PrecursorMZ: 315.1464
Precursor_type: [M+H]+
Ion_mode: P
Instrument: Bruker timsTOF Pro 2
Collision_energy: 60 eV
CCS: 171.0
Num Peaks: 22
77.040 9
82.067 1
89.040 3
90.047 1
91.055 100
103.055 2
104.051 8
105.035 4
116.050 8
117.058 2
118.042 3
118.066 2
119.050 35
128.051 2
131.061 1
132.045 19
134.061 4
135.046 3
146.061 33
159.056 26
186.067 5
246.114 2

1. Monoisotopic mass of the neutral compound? 314.1379
2. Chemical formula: C16H18N4O3
3. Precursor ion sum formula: C16H19N4O3+
4. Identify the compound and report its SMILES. O=C(O)C1CCCN(C(=O)c2ccccc2Cn2cncn2)C1
